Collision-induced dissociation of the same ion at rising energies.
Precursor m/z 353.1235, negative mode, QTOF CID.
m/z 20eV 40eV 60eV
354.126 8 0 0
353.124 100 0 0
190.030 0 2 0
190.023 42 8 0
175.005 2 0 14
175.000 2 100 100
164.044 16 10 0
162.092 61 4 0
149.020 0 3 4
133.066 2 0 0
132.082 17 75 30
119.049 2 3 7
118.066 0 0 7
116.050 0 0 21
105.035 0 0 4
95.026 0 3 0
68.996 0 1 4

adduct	[M-H]-
fragments	190.023 C6H3F3N3O-, 164.044 C5H5F3N3-, 162.092 C10H12NO-, 132.082 C9H10N-, 116.050 C8H6N-
formula	C16H17F3N4O2
smiles	FC(F)(F)c1nn(C)cc1NC(=O)N1CCOC(c2ccccc2)C1
